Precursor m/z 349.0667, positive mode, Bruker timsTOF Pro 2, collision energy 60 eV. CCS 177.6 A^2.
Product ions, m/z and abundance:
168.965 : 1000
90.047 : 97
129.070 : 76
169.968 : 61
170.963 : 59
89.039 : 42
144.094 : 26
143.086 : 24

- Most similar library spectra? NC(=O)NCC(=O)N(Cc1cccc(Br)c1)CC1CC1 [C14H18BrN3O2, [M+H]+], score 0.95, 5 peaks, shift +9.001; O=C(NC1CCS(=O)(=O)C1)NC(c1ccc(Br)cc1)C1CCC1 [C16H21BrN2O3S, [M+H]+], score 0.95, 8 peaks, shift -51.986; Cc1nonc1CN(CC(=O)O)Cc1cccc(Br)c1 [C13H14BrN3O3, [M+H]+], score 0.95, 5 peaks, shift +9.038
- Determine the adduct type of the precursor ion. [M+H]+
- Assigned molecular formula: C15H17BrN4O
- Can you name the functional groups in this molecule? amide; benzene ring; aryl bromide
- Annotation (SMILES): C1CCCC1(C(=O)NCc1nnc[nH]1)c1cccc(Br)c1
- Name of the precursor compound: 1-(3-bromophenyl)-N-[(4H-1,2,4-triazol-3-yl)methyl]cyclopentane-1-carboxamide
